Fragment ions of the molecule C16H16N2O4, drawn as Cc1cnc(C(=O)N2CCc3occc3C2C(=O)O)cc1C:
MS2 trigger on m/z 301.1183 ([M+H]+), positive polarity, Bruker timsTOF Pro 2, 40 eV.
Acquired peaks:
over 30%: 106.0657 [C7H8N+]. 5 to 30%: 163.0875 [C9H11N2O+], 151.0402 [C8H7O3+], 134.0609 [C8H8NO+], 124.0766 [C7H10NO+], 123.0453 [C7H7O2+], 122.0610 [C7H8NO+], 109.0290 [C6H5O2+], 105.0343 [C7H5O+], 95.0498 [C6H7O+], 79.0551 [C6H7+], 77.0393 [C6H5+]. up to 5%: 152.0712 [C8H10NO2+], 151.0874 [C8H11N2O+], 133.0293 [C8H5O2+], 95.0135 [C5H3O2+].
Ion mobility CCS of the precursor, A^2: 168.5
